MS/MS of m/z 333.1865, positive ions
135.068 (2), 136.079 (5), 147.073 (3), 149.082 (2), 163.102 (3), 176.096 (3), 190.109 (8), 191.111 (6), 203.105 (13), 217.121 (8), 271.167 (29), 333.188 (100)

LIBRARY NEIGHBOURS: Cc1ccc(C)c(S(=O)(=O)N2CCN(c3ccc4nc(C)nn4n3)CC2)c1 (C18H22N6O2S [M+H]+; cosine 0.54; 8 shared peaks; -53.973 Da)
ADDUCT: [M+H]+
FORMULA: C16H24N6S
PRECURSOR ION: C16H25N6S+
SMILES: CCSC1CCCCN(c2cc(-n3nc(C)cc3N)ncn2)C1
NAME: 1-{6-[3-(ethylsulfanyl)azepan-1-yl]pyrimidin-4-yl}-3-methyl-1H-pyrazol-5-amine
INSTRUMENT: Bruker timsTOF Pro 2
COLLISION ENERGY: 20/40/60 eV combined
CCS: 178.7
